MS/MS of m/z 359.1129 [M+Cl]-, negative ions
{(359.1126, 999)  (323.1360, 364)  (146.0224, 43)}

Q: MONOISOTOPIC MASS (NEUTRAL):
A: 324.1449
Q: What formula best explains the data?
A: C17H19F3N2O
Q: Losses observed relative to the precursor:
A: ClH (hydrogen chloride) to 323.1360
Q: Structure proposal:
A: O=C(Nc1ccc(F)c(F)c1F)NC12CC3CC(CC(C3)C1)C2
Q: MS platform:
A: Orbitrap ID-X
Q: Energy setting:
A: 20% (normalized)
